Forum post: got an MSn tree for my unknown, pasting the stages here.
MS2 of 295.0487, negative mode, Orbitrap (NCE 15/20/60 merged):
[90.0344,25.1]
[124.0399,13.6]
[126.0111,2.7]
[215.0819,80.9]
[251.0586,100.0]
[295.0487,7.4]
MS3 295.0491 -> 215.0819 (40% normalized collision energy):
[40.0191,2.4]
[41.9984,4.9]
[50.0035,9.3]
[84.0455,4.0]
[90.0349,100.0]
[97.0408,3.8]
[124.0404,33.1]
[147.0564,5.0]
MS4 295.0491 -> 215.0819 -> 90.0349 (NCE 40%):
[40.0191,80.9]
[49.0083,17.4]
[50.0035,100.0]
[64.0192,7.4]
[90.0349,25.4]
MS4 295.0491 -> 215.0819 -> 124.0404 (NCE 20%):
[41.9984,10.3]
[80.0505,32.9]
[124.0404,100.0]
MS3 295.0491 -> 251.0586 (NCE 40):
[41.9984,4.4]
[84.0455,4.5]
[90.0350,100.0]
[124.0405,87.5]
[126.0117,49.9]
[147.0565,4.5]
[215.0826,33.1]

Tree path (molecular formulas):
C13H12ClN2O4- -(CHClO2)-> C12H11N2O2- -(C6H7NO2)-> C6H4N-
C13H12ClN2O4- -(CHClO2)-> C12H11N2O2- -(C6H5N)-> C6H6NO2-
C13H12ClN2O4- -(CO2)-> C12H12ClN2O2-
Precursor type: [M-H]-. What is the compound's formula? C13H13ClN2O4. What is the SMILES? O=C(CNC(=O)C1CC1)Nc1ccc(Cl)c(C(=O)O)c1.
